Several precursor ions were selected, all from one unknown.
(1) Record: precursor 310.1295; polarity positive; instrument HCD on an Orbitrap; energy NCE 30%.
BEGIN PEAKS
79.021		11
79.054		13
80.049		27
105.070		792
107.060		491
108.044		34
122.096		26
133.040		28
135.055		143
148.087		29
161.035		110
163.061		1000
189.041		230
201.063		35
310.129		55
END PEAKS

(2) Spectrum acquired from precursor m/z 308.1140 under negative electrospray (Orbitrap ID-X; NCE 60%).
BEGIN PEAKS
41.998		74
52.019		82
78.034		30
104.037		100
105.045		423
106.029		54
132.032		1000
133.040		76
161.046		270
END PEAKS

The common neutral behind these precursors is 309.1222 from 310.1295 as [M+H]+, 309.1213 from 308.1140 as [M-H]-.
- Which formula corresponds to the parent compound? C16H15N5O2
- Major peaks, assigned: from the [M-H]- precursor, 161.046 C7H5N4O-, 52.019 C3H2N-, 41.998 CNO-
- Putative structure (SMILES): O=C(NCCc1ccccc1)Nc1ccc2[nH]nnc(=O)c2c1
